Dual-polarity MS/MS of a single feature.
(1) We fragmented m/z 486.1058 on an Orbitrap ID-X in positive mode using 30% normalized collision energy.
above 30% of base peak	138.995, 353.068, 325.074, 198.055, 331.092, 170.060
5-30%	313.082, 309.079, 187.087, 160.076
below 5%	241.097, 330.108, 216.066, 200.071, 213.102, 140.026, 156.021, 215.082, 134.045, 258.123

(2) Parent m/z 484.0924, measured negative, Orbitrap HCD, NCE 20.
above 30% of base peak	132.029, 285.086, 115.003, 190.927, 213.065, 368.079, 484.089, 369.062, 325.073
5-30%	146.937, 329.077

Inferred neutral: 485.0985 from 486.1058 as [M+H]+, 485.0997 from 484.0924 as [M-H]-
From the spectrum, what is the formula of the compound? C23H20ClN3O7
Major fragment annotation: from the [M+H]+ precursor, 353.068 C19H14ClN2O3+, 331.092 C16H15N2O6+, 325.074 C18H14ClN2O2+, 198.055 C12H8NO2+, 138.995 C7H4ClO+
Tentative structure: O=C(O)CC(NC(=O)C(Cc1cc(=O)[nH]c2ccccc12)NC(=O)c1ccc(Cl)cc1)C(=O)O
